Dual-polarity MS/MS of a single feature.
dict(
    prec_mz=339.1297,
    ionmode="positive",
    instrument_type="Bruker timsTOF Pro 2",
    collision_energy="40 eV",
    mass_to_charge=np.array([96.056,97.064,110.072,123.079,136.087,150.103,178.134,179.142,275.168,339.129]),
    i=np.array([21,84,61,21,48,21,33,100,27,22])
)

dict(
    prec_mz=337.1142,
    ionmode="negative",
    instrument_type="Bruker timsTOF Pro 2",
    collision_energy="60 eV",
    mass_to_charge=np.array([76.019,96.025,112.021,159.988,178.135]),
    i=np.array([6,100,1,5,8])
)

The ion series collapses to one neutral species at 338.1224 from 339.1297 as [M+H]+, 338.1215 from 337.1142 as [M-H]-.
- Formula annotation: C15H19FN4O2S
- Interpreted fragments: from the [M+H]+ precursor, 178.134 C10H16N3+; 136.087 C7H10N3+; 110.072 C5H8N3+
- Which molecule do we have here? N-(5-cycloheptyl-1H-pyrazol-3-yl)-5-fluoropyridine-3-sulfonamide
- Please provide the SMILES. O=S(=O)(Nc1cc(C2CCCCCC2)[nH]n1)c1cncc(F)c1
